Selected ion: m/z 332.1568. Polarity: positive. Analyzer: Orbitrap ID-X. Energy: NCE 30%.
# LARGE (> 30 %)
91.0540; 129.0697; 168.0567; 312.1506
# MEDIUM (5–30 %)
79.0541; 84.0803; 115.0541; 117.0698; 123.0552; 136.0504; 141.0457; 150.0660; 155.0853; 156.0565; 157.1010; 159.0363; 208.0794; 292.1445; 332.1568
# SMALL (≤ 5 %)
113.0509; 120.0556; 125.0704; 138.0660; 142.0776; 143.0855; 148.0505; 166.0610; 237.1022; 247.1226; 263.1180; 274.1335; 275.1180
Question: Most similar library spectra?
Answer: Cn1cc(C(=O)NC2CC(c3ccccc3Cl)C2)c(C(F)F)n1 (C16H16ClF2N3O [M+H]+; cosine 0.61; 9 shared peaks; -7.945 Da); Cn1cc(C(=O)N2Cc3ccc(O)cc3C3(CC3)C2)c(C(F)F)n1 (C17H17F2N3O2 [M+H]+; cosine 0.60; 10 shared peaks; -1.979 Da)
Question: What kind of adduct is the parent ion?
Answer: [M+H]+
Question: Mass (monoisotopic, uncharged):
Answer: 331.1496
Question: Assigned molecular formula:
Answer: C18H19F2N3O
Question: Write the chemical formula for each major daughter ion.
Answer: 312.1506 C18H19FN3O+, 129.0697 C10H9+, 91.0540 C7H7+
Question: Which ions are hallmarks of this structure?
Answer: 91.0540 = benzyl/tropylium
Question: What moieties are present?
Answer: amide; benzene ring; pyrazole
Question: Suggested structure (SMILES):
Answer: Cn1cc(C(=O)N2CC3(CC(c4ccccc4)C3)C2)c(C(F)F)n1
